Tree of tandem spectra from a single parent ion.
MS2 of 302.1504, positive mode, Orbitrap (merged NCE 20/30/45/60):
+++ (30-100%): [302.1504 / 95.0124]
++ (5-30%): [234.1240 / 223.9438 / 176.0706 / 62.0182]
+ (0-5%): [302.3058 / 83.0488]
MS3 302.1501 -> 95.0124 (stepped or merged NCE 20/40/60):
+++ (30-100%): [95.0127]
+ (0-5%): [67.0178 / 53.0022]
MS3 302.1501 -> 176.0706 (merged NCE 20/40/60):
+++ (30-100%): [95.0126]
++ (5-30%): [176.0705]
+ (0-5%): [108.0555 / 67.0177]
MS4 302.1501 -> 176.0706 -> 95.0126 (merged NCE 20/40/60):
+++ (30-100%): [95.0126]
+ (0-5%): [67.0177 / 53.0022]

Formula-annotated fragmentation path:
C16H20N3O3+ -(C11H17N3O)-> C5H3O2+
C16H20N3O3+ -(C6H10N2O)-> C10H10NO2+ -(C5H7N)-> C5H3O2+
1. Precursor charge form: [M+H]+
2. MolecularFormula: C16H19N3O3
3. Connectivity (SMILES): O=C(c1ccco1)N1CCC(Cc2nc(C3CC3)no2)CC1
